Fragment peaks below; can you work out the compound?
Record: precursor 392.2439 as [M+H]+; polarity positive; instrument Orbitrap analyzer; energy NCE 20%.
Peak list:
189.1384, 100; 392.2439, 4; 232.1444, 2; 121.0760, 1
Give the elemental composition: C23H29N5O. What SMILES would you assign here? CC(C)(C#N)c1ccc(NC(=O)NC2CCCc3cn(C4CCCC4)nc32)cc1.
